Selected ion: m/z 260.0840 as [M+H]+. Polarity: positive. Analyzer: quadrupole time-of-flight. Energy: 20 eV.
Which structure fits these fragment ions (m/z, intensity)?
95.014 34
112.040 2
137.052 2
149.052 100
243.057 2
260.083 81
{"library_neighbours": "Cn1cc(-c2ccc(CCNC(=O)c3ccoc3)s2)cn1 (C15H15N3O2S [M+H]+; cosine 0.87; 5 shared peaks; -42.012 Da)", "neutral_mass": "259.0757", "formula": "C13H10FN3O2", "fragments": "149.052 C8H6FN2+; 95.014 C5H3O2+", "smiles": "O=C(NCc1nc2cc(F)ccc2[nH]1)c1ccoc1", "name": "N-[(5-fluoro-1H-1,3-benzodiazol-2-yl)methyl]furan-3-carboxamide"}
